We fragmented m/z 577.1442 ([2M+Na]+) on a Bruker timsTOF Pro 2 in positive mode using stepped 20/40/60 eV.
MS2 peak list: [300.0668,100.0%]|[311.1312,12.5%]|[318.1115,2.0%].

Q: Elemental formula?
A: C14H15NO3S
Q: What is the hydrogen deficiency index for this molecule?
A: 8
